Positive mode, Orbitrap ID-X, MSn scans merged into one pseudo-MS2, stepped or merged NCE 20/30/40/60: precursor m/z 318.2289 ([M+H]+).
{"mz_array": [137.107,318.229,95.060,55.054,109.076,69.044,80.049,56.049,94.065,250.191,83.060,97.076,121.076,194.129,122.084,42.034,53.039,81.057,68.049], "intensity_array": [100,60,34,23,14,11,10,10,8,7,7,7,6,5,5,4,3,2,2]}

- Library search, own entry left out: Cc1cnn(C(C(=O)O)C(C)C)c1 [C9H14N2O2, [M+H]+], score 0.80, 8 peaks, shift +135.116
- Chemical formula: C17H27N5O
- What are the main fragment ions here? 137.107 C8H13N2+; 109.076 C6H9N2+; 95.060 C5H7N2+; 69.044 C3H5N2+; 55.054 C4H7+
- How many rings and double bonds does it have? 7
- SMILES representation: CC(C)c1cnn(C)c1CNC1CC(Cn2ccnc2)CC1O
